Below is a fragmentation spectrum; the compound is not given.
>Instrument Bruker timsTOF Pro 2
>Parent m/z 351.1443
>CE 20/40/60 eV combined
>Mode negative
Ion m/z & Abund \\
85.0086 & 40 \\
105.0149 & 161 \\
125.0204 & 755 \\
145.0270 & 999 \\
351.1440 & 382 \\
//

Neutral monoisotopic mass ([M-H]-): 351.1443 + 1.0073 = 352.1516 Da
Of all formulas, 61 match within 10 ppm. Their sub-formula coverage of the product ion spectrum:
C12H17FN10O2 -1.2 ppm, 100%
C17H19F3N4O +1.4 ppm, 100%
C14H20F4N4O2 -1.9 ppm, 98%
C10H16F4N10 +5.7 ppm, 100%
Coverage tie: C17H19F3N4O and C10H16F4N10. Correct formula C17H19F3N4O, mass error +1.4 ppm, RDBE 9.
Sub-formulas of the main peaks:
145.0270 C7H4F3-, loss of C10H14N4O
125.0204 C7H3F2-, loss of C10H15FN4O
105.0149 C7H2F-, loss of C10H16F2N4O
Parts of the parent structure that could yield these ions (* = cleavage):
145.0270 *c1cccc(C(F)F)c1F
The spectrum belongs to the C17H19F3N4O compound Cn1nccc1N1CCCC(NC(=O)c2cccc(C(F)F)c2F)C1.
